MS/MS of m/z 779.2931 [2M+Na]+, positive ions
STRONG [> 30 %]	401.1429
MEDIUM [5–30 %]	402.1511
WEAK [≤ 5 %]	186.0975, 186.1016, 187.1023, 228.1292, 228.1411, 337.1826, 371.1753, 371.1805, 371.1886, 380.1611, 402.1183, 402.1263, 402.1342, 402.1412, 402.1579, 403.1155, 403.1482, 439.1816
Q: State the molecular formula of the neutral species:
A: C18H23FN4O2S
Q: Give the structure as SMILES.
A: O=S(=O)(Cc1ccc(F)cc1)N1CCCC1c1nnc2n1CCCCC2
Q: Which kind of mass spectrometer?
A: Bruker timsTOF Pro 2
Q: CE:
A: 20/40/60 eV combined
Q: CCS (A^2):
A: 270.7
